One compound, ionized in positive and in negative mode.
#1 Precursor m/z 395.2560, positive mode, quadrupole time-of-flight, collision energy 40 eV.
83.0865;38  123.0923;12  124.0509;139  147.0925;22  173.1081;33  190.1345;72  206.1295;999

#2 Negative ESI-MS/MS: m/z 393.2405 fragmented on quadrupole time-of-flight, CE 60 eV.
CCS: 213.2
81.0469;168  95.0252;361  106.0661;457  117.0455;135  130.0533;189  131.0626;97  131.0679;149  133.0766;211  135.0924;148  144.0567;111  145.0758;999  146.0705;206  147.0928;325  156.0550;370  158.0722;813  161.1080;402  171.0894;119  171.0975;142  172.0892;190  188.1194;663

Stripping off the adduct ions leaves 394.2487 from 395.2560 as [M+H]+, 394.2478 from 393.2405 as [M-H]-.
{"formula": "C22H30N6O", "fragments": "from the [M+H]+ precursor, 206.1295 C11H16N3O+, 190.1345 C11H16N3+, 173.1081 C11H13N2+, 124.0509 C5H6N3O+, 83.0865 C6H11+", "smiles": "Cn1cc(NC(=O)N2C3C=C(c4ccnn4C)CC2CC3)c(C2CCCCC2)n1"}
